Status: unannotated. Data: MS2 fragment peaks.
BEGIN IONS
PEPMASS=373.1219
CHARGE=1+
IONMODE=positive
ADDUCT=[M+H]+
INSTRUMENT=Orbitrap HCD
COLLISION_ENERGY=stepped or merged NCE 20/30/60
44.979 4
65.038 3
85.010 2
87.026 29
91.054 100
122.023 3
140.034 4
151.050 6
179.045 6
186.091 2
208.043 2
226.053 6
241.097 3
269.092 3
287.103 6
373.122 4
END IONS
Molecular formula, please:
C19H20N2O4S
Identify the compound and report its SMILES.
O=C(CNC(=O)c1cccnc1OC1CCSC1)OCc1ccccc1
